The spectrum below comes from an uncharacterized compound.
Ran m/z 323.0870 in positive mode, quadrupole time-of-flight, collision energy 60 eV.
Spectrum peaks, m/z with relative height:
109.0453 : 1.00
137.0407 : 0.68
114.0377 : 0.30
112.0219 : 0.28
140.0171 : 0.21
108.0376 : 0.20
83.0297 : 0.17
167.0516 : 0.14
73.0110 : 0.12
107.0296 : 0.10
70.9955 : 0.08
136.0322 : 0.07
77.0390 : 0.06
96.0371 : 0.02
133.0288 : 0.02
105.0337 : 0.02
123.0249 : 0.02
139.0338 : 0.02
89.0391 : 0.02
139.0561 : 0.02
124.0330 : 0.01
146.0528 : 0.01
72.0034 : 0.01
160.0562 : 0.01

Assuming [M+H]+, subtracting the adduct gives 323.0870 - 1.0073 = 322.0797 Da for the neutral.
Formula: C15H15FN2O3S, +3.0 ppm, RDBE 9 (one of 88 candidates at 10 ppm).
So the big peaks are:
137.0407 C8H6FO+, loss of C7H10N2O2S
114.0377 C5H8NS+, loss of C10H8FNO3
112.0219 C5H6NS+, loss of C10H10FNO3
109.0453 C7H6F+, loss of C8H10N2O3S; fluorobenzyl
108.0376 C7H5F+, loss of C8H11N2O3S
Substructures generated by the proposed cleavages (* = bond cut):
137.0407 *Cc1cc(C(*)=O)ccc1F
114.0377 *c1sc(C)nc1C
112.0219 *c1sc(C)nc1C
109.0453 *Cc1cc(*)ccc1F
Here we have methyl 3-{[(2,4-dimethyl-1,3-thiazol-5-yl)formamido]methyl}-4-fluorobenzoate, C15H15FN2O3S, whose SMILES is C(NC(=O)c1sc(C)nc1C)c1cc(C(=O)OC)ccc1F.
